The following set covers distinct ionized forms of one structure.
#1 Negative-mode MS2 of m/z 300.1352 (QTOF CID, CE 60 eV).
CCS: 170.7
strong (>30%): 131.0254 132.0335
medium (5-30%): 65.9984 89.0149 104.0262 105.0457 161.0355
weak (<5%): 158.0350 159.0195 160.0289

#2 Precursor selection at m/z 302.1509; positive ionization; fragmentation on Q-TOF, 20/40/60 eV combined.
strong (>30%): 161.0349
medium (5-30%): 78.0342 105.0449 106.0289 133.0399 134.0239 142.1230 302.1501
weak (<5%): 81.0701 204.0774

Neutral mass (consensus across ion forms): 301.1425 from 300.1352 as [M-H]-, 301.1436 from 302.1509 as [M+H]+
{"formula": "C16H19N3O3", "fragments": "from the [M-H]- precursor, 132.0335 C7H4N2O-, 131.0254 C7H3N2O-, 105.0457 C6H5N2-, 104.0262 C5H2N3-, 65.9984 C3NO-", "smiles": "O=C(c1cc(-c2ccoc2)n[nH]1)N1CCOCC1C1CCC1"}
